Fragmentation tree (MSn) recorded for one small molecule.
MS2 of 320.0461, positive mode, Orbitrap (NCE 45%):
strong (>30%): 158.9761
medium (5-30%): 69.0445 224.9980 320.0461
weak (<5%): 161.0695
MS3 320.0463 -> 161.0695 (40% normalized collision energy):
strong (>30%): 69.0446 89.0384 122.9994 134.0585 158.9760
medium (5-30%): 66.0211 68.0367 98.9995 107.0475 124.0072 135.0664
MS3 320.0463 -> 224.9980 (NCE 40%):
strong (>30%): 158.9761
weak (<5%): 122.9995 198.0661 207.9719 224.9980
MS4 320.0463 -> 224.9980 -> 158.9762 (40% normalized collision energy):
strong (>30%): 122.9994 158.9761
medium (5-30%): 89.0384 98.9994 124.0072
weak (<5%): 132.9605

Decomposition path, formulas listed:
C14H12Cl2N5+ -(C7H5Cl2)-> C7H7N5+
- By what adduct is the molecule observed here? [M+H]+
- Predicted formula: C14H11Cl2N5
- Report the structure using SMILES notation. Clc1ccc(CNc2cc(-n3ccnc3)ncn2)c(Cl)c1
